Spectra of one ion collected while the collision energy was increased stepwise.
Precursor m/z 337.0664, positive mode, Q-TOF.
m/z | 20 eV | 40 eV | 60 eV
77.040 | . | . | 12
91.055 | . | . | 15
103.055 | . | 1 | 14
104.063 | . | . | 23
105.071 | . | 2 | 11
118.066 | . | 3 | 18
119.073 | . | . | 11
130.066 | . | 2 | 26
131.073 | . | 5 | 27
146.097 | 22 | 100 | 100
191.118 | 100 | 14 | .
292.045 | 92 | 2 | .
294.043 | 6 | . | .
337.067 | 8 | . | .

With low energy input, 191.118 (C11H15N2O+) is the prominent product ion; with high energy input, 146.097 (C10H12N+) is.
Adduct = [M+H]+
Formula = C14H17BrN4O
Smiles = n1(CCc2ccc(NC(C)C(N)=O)cc2)cc(Br)cn1
Name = 2-({4-[2-(4-bromo-1H-pyrazol-1-yl)ethyl]phenyl}amino)propanamide
